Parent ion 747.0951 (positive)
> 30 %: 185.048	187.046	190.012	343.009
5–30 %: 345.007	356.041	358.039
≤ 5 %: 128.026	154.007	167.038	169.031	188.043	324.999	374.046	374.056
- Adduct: [2M+H]+
- What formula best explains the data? C15H11ClF3N3O3
- Formula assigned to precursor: C30H23Cl2F6N6O6+
- Assign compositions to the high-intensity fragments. 356.041 C15H10ClF3N3O2+
- Compute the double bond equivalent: 10
- Key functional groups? amide, benzene ring, pyridine, trifluoromethyl, aryl chloride
- Candidate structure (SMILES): O=C(NC)c1cc(NC(=O)c2ccc(C(F)(F)F)[nH]c2=O)ccc1Cl
- Exam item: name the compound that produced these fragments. N-[4-chloro-3-(methylcarbamoyl)phenyl]-2-oxo-6-(trifluoromethyl)-1,2-dihydropyridine-3-carboxamide
- Which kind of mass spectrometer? Bruker timsTOF Pro 2
- Energy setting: 60 eV
- Collision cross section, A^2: 249.8
